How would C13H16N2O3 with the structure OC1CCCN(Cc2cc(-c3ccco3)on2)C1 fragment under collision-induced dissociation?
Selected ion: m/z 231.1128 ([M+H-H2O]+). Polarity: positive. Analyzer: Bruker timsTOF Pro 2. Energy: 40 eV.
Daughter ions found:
| m/z | I |
| ----- | ----- |
| 68.0495 | 115 |
| 80.0494 | 89 |
| 82.0653 | 79 |
| 95.0130 | 246 |
| 96.0812 | 1000 |
| 135.0905 | 49 |
Ion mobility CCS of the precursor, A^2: 152.0
